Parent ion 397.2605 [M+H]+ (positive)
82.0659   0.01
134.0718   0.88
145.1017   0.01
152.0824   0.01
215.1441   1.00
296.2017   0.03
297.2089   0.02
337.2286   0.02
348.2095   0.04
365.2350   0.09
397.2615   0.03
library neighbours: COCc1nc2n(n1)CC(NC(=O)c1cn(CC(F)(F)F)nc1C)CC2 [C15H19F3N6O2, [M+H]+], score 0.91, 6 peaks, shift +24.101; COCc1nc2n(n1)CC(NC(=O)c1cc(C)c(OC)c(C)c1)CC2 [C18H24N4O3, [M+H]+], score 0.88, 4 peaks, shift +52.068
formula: C23H32N4O2
fragments: 365.2350 C22H29N4O+; 348.2095 C22H26N3O+; 215.1441 C15H19O+; 134.0718 C7H8N3+
smiles: COCc1nc2n(n1)CC(NC(=O)c1ccc3c(c1)C(C)(C)CCC3(C)C)CC2
instrument: Bruker timsTOF Pro 2
collision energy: 40 eV
ccs: 211.3
